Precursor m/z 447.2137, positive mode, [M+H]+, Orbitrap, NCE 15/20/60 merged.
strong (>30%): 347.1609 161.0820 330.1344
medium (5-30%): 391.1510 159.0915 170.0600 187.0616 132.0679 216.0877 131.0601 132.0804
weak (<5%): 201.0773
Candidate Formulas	C24H26N6O3 (-0.5 ppm), C21H30ClF3N4O (+0.9 ppm), C23H30F4O4 (-3.6 ppm); 85 CHNOPSFCl formulas within 5 ppm
Formula	C24H26N6O3
Fragments	391.1510 C20H19N6O3+, 347.1609 C19H19N6O+, 330.1344 C19H16N5O+, 216.0877 C10H10N5O+, 187.0616 C9H7N4O+, 170.0600 C11H8NO+, 161.0820 C8H9N4+, 159.0915 C10H11N2+
Rdbe	15
Smiles	CC(C)(C)OC(=O)NC(Cc1c[nH]c2ccccc12)C(=O)NNc1ncnc2ccccc12
